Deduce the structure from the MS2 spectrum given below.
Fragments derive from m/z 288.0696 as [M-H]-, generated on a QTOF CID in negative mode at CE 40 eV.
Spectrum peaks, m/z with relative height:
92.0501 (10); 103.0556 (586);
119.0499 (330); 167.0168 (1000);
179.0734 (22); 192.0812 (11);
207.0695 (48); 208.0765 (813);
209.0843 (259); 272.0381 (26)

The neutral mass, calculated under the [M-H]- assumption, is 288.0696 + 1.0073 = 289.0769 Da.
Formula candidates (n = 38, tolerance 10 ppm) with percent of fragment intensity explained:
C15H15NO3S -1.3 ppm, 100%
C7H17ClFN5O2S -2.3 ppm, 81%
C10H10F3N5O2 -6.2 ppm, 91%
C15H12FNO4 +6.4 ppm, 99%
C7H16FN3O6S +8.6 ppm, 78%
Fragment-based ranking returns C15H15NO3S; error = -1.3 ppm, RDBE = 9.
Going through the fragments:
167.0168 C8H7O2S-, loss of C7H7NO
103.0556 C8H7-, loss of C7H7NO3S
Substructure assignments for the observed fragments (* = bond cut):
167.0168 *S(=O)(=O)c1ccc(C=C)cc1
103.0556 *c1ccc(C=C)cc1
Output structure C=Cc1ccc(S(=O)(=O)Nc2ccccc2OC)cc1, formula C15H15NO3S.
